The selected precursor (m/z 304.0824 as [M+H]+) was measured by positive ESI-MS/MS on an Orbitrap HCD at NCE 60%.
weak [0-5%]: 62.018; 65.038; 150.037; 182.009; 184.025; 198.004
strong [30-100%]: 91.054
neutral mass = 303.0752
formula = C16H17NOS2
fragments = 91.054 C7H7+
groups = ketone; thioether; benzene ring; pyridine
smiles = CSc1cc(C)n(Cc2ccccc2)c(=S)c1C(C)=O
